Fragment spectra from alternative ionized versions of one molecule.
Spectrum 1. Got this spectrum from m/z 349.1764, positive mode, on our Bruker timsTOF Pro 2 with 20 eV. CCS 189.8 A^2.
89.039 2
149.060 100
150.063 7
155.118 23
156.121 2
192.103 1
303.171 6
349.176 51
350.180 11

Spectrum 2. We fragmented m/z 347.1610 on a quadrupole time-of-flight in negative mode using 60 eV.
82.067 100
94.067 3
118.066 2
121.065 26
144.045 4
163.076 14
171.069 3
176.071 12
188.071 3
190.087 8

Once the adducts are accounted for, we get 348.1691 from 349.1764 as [M+H]+; 348.1683 from 347.1610 as [M-H]-.
What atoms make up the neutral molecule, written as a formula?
C18H24N2O5
What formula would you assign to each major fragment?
from the [M+H]+ precursor, 303.171 C17H23N2O3+; 155.118 C8H15N2O+; 149.060 C9H9O2+
Identify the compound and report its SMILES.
COCc1ccc(C(=O)N2CCN(C3(C(=O)O)CCOC3)CC2)cc1
